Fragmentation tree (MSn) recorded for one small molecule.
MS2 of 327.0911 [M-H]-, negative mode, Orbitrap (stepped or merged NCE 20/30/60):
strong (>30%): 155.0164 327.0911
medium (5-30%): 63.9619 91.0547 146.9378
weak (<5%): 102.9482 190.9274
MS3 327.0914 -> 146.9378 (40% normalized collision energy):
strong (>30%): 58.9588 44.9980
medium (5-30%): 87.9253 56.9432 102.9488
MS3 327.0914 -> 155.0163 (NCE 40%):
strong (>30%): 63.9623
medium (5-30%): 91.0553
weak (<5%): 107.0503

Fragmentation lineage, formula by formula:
C16H15N4O2S- -(C9H8N4)-> C7H7O2S-
{"formula": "C16H16N4O2S", "smiles": "Cc1ccc(S(=O)(=O)Nn2nnc(-c3ccccc3)c2C)cc1"}
